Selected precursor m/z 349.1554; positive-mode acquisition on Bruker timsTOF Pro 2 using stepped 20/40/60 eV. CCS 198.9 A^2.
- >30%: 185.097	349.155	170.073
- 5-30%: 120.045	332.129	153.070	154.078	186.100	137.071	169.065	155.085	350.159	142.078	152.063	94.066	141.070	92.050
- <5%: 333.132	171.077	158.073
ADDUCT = [M+H]+
NEUTRAL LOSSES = H3N (ammonia) to 332.129
FORMULA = C21H20N2O3
SMILES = COc1ccc2cc(C(C)C(=O)Nc3ccc(C(N)=O)cc3)ccc2c1
